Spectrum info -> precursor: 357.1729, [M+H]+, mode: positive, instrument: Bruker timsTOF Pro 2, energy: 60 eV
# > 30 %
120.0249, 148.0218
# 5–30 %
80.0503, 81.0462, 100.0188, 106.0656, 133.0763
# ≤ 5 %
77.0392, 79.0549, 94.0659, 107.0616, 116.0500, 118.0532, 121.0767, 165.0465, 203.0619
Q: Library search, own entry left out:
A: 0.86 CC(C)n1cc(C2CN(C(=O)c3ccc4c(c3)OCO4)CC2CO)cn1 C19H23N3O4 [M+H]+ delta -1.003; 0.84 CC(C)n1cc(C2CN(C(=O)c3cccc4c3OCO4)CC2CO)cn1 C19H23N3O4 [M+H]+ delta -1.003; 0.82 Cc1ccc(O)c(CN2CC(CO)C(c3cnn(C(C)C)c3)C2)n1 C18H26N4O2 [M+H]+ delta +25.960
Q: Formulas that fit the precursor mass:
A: C19H21FN4O2 (+2.2 ppm), C19H29FOS2 (+3.5 ppm), C12H26FN4O5P (+8.8 ppm); 63 CHNOPSFCl formulas within 10 ppm
Q: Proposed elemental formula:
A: C19H21FN4O2
Q: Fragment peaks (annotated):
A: 165.0465 C8H6FN2O+; 133.0763 C8H9N2+; 120.0249 C7H3FN+; 106.0656 C7H8N+
Q: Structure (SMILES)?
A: CC(C)n1cc(C2CN(C(=O)c3cccc(F)c3C#N)CC2CO)cn1
